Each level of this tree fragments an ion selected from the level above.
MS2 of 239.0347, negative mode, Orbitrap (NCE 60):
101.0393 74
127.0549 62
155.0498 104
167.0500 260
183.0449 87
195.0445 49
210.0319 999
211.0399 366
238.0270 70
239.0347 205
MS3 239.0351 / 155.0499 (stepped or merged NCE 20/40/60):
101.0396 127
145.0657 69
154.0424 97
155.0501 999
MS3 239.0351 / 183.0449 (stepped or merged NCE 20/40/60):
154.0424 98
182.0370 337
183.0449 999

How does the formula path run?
C14H7O4-, minus C2O2 gives C12H7O2-
Question: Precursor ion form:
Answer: [M-H]-
Question: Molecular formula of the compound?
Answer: C14H8O4
Question: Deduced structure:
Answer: O=C1c2ccccc2C(=O)c2c1ccc(O)c2O
Question: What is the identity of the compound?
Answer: Alizarin
